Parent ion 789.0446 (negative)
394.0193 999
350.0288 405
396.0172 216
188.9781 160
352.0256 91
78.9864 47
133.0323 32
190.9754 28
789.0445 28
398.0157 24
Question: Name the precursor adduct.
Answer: [2M-H]-
Question: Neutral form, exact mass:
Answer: 395.0264
Question: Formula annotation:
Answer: C14H18ClNO6S2
Question: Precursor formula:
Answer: C28H35Cl2N2O12S4-
Question: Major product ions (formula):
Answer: 394.0193 C14H17ClNO6S2-, 188.9781 C7H6ClO2S-, 133.0323 C5H9O2S-, 78.9864 CH3O2S-
Question: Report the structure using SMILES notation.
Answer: Cc1c(Cl)cc(S(=O)(=O)N2CCC(CS(C)(=O)=O)C2)cc1C(=O)O
Question: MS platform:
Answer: Bruker timsTOF Pro 2
Question: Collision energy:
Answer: stepped 20/40/60 eV
Question: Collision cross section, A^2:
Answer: 252.3
